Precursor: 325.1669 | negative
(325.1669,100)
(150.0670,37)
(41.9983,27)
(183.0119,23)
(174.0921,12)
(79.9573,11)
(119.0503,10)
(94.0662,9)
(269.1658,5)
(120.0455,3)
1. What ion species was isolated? [M-H]-
2. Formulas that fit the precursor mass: C18H22N4O2 (-0.3 ppm), C10H26N6O4S (+1.7 ppm), C17H26O6 (+3.8 ppm), C15H23FN4O3 (-3.8 ppm), C11H19FN10O (+4.4 ppm); 17 CHNOPSFCl formulas within 5 ppm
3. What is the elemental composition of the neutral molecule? C18H22N4O2
4. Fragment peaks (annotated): 174.0921 C11H12NO-, 150.0670 C7H8N3O-, 119.0503 C8H7O-, 94.0662 C6H8N-, 41.9983 CNO-
5. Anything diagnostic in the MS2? 41.9983 = cyanate
6. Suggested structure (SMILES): C1CCN(C(=O)c2ccc3c(c2)CCCC3)C(c2nc(=O)[nH][nH]2)C1
7. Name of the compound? 5-[1-(5,6,7,8-tetrahydronaphthalene-2-carbonyl)piperidin-2-yl]-2,3-dihydro-1H-1,2,4-triazol-3-one
8. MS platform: Orbitrap ID-X, MSn scans merged into one pseudo-MS2
9. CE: NCE 20/40/45/60 merged
